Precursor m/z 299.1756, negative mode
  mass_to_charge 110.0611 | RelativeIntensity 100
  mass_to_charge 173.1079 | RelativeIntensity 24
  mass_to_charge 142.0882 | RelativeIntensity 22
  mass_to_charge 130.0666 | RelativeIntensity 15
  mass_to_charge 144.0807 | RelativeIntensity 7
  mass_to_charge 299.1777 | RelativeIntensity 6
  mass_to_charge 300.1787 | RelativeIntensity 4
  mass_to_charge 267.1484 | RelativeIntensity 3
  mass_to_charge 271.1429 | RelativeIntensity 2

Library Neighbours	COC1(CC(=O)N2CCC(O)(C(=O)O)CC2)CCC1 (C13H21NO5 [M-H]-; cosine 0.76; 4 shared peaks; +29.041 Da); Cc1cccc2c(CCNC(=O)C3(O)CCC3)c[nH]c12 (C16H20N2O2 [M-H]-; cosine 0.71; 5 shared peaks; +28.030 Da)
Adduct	[M-H]-
Neutral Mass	300.1838
Candidate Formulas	C15H28ClF3 (-1.0 ppm), C11H21FN8O (+2.1 ppm), C18H24N2O2 (-3.0 ppm), C10H26ClFN6O (-4.0 ppm), C15H25FN2O3 (-6.8 ppm); 17 CHNOPSFCl formulas within 10 ppm
Formula	C18H24N2O2
Fragments	267.1484 C17H19N2O-, 173.1079 C11H13N2-, 144.0807 C10H10N-, 142.0882 C7H12NO2-, 130.0666 C9H8N-, 110.0611 C6H8NO-
Groups	amide; methoxy; benzene ring; indole
Smiles	COC1(CC(=O)NCCc2c[nH]c3c(C)cccc23)CCC1
Instrument	Bruker timsTOF Pro 2
Collision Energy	40 eV
Ccs	171.0
